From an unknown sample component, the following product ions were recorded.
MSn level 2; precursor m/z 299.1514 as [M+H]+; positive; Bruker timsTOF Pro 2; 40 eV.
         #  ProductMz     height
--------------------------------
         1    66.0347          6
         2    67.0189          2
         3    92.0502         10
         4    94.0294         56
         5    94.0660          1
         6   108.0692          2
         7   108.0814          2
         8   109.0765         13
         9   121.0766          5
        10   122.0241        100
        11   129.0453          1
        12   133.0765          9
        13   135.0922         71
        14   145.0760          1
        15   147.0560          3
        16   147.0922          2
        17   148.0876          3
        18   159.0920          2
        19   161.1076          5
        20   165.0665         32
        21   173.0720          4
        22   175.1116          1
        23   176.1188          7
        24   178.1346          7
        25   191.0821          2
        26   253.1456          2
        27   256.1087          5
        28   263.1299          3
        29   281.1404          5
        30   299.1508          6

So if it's [M+H]+, the molecule itself is 299.1514 - 1.0073 = 298.1441 Da.
Note: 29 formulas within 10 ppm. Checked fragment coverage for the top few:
C13H19FN4O3 0.0 ppm, 95%
C14H23N2O3P -1.7 ppm, 89%
C16H18N4O2 +3.8 ppm, 97%
C13H22N4O2S -7.5 ppm, 92%
The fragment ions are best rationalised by C16H18N4O2 (delta +3.8 ppm, RDBE 10).
Going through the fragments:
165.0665 C8H9N2O2+, loss of C8H10N2
135.0922 C8H11N2+, loss of C8H8N2O2
133.0765 C8H9N2+, loss of C8H10N2O2
122.0241 C6H4NO2+, loss of C10H15N3
109.0765 C6H9N2+, loss of C10H10N2O2
94.0294 C5H4NO+, loss of C11H15N3O
92.0502 C6H6N+, loss of C10H13N3O2
Bond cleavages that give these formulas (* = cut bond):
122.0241 *C(=O)c1cc[nH]c(=O)c1
109.0765 *N(*)c1cc(C)ccn1
94.0294 *c1cc[nH]c(=O)c1
92.0502 *c1cc(C)ccn1
The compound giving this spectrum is 4-[4-(4-methylpyridin-2-yl)piperazine-1-carbonyl]-1,2-dihydropyridin-2-one, C16H18N4O2, SMILES c1c(C)ccnc1N1CCN(C(=O)c2cc[nH]c(=O)c2)CC1.
